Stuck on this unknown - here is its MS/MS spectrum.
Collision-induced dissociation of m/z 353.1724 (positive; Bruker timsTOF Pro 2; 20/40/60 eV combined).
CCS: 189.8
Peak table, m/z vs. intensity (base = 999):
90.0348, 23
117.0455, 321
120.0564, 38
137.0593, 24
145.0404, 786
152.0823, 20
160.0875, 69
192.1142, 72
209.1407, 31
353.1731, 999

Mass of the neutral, [M+H]+ basis: 353.1724 - 1.0073 = 352.1651 Da
Mass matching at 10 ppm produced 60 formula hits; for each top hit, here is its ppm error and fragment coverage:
C18H20N6O2 +1.0 ppm, 100%
C15H21FN6O3 -2.3 ppm, 100%
C13H21ClN10 +3.4 ppm, 100%
C17H24N2O6 +4.8 ppm, 100%
Tied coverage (C18H20N6O2 / C13H21ClN10). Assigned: C18H20N6O2 | +1.0 ppm | RDBE 12
Peak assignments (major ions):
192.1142 C10H14N3O+, loss of C8H7N3O
160.0875 C9H10N3+, loss of C9H11N3O2
145.0404 C8H5N2O+, loss of C10H16N4O
120.0564 C6H6N3+, loss of C12H15N3O2
117.0455 C7H5N2+, loss of C11H16N4O2
Pretty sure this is COC1CC(CNC(=O)c2cnc3[nH]ccc3c2)N(c2ccncn2)C1 - formula checks out as C18H20N6O2.
